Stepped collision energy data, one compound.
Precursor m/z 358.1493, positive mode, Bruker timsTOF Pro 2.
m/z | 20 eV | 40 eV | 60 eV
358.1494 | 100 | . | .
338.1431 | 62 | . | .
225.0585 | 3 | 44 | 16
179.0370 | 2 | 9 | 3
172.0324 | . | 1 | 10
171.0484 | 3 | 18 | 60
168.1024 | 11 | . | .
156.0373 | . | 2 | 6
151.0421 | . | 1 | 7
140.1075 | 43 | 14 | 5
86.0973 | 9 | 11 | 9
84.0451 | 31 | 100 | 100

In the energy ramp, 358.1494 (C15H19F3N5O2+) starts as the base peak and 84.0451 (C4H6NO+) ends as it.
Which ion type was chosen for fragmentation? [M+H]+
Identify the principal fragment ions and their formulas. 338.1431 C15H18F2N5O2+, 225.0585 C9H7F2N4O+, 140.1075 C8H14NO+, 86.0973 C5H12N+, 84.0451 C4H6NO+
Suggest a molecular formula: C15H18F3N5O2
Connectivity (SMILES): C(C)(C)CN1CC(c2nc(-c3cn(C)nc3C(F)(F)F)no2)CC1=O
Any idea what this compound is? 4-{3-[1-methyl-3-(trifluoromethyl)-1H-pyrazol-4-yl]-1,2,4-oxadiazol-5-yl}-1-(2-methylpropyl)pyrrolidin-2-one
